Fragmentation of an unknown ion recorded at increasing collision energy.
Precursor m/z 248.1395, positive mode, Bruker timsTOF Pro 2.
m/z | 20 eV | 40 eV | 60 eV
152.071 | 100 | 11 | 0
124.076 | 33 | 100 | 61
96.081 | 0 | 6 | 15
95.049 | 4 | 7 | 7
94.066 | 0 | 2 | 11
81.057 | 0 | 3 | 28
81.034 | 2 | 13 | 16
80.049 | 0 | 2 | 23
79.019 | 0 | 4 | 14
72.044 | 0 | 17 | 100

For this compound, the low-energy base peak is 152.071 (C8H10NO2+) and the high-energy base peak is 72.044 (C3H6NO+).
1. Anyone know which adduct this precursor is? [M+H]+
2. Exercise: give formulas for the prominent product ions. 152.071 C8H10NO2+, 124.076 C7H10NO+, 96.081 C6H10N+, 94.066 C6H8N+, 81.057 C5H7N+, 81.034 C5H5O+, 80.049 C5H6N+, 79.019 C5H3O+
3. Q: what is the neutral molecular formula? C13H17N3O2
4. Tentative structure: Cc1cc(C)n(Cc2ccc(C(=O)N(C)C)o2)n1
